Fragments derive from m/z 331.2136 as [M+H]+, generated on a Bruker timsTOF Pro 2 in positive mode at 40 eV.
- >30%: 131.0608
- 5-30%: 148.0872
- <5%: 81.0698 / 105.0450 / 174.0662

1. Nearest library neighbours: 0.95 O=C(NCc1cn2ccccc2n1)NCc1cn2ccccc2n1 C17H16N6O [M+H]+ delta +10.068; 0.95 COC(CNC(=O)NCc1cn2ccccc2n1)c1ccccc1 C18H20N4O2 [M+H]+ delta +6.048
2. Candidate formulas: C18H26N4O2 (+2.3 ppm), C13H26F4N4O (+6.2 ppm), C17H30O6 (+6.3 ppm), C15H27F5N2 (-9.4 ppm); 20 CHNOPSFCl formulas within 10 ppm
3. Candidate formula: C18H26N4O2
4. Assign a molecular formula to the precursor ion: C18H27N4O2+
5. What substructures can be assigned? urea, pyridine, imidazole
6. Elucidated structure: CC(C)OC1CC(NC(=O)NCc2cn3ccccc3n2)C1(C)C
7. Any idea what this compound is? 3-[2,2-dimethyl-3-(propan-2-yloxy)cyclobutyl]-1-({imidazo[1,2-a]pyridin-2-yl}methyl)urea
